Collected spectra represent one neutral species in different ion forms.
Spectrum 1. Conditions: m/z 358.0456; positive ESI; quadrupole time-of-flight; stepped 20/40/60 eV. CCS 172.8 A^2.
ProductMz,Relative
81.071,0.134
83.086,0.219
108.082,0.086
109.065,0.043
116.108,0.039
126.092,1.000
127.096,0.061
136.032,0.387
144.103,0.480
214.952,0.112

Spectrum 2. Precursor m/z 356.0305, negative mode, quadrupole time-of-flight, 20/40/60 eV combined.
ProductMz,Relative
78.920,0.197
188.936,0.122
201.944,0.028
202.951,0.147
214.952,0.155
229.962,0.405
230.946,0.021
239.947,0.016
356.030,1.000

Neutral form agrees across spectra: 357.0383 from 358.0456 as [M+H]+, 357.0378 from 356.0305 as [M-H]-.
- Proposed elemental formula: C15H17BrFNO3
- Can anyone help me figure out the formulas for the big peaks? from the [M+H]+ precursor, 144.103 C7H14NO2+, 136.032 C8H5FO+, 126.092 C7H12NO+, 83.086 C6H11+, 81.071 C6H9+
- Molecular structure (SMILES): O=C(NC1COc2cc(F)c(Br)cc21)C1(O)CCCCC1
